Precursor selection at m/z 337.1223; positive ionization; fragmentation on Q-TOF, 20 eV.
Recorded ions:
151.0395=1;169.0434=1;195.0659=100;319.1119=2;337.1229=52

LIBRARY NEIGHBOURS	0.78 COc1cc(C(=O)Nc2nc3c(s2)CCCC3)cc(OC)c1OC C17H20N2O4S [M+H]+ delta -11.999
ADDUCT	[M+H]+
NEUTRAL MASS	336.1144
FORMULA	C16H20N2O4S
SMILES	CCc1nc(NC(=O)c2ccc(OC)c(OCCO)c2)sc1C
